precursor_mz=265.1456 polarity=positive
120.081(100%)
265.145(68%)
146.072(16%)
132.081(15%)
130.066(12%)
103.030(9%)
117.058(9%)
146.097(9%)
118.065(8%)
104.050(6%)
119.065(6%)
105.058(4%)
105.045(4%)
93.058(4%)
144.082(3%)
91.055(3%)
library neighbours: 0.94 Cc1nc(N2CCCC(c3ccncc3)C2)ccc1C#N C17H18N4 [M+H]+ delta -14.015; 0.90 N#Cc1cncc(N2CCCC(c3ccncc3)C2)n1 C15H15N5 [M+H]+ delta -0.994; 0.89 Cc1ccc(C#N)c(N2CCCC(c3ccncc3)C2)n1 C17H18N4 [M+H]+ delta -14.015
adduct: [M+H]+
neutral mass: 264.1375
formula: C16H16N4
smiles: N#Cc1ccc(N2CCCC(c3ccncc3)C2)nc1
instrument: Bruker timsTOF Pro 2
collision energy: stepped 20/40/60 eV
ccs: 170.6
